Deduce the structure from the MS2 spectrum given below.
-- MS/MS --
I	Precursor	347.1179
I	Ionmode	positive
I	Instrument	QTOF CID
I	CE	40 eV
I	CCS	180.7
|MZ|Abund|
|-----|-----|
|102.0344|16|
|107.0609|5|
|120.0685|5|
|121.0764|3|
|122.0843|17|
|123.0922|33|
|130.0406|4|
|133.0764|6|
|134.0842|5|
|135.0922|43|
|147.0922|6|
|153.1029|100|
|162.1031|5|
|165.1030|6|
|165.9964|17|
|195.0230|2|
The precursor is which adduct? [M+H]+
MolecularFormula: C16H18N4O3S
Assigned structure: Cn1ccnc1C1OCCC1CNS(=O)(=O)c1cccc(C#N)c1
Identified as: 3-cyano-N-{[(2R,3S)-2-(1-methyl-1H-imidazol-2-yl)oxolan-3-yl]methyl}benzene-1-sulfonamide
